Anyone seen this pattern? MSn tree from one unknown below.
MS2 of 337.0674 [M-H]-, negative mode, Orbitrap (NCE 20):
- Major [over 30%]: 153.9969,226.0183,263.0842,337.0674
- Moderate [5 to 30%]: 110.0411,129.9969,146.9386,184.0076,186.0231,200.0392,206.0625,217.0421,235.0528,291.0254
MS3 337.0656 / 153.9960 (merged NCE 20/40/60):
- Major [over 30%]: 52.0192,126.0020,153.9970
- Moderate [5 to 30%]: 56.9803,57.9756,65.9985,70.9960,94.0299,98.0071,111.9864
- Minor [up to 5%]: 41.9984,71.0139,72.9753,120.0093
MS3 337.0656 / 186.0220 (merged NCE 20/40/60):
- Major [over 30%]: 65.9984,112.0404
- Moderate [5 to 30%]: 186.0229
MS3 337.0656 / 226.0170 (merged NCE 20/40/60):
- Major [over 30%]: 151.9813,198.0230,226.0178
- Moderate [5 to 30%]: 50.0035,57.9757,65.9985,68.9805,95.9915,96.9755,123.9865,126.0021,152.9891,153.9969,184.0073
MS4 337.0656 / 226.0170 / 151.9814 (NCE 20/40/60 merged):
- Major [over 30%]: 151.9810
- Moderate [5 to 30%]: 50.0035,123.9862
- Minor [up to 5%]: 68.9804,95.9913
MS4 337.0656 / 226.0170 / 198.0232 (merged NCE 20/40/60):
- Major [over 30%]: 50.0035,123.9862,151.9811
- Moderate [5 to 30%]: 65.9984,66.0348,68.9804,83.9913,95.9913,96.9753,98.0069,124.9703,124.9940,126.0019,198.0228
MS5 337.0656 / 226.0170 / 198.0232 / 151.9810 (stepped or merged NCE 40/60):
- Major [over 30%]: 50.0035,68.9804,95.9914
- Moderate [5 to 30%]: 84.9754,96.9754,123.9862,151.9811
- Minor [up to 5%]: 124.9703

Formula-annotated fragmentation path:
C15H14FN2O4S-, minus C9H10FNO2 gives C6H4NO2S-
C15H14FN2O4S-, minus C8H6FNO gives C7H8NO3S-
C15H14FN2O4S-, minus C6H6FN gives C9H8NO4S-, minus C3H6O2 gives C6H2NO2S-
C15H14FN2O4S-, minus C6H6FN gives C9H8NO4S-, minus CO gives C8H8NO3S-, minus C2H6O gives C6H2NO2S-
Formula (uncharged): C15H15FN2O4S. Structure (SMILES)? CCOC(=O)C=C1SCC(=O)N1CC(=O)Nc1cccc(F)c1.
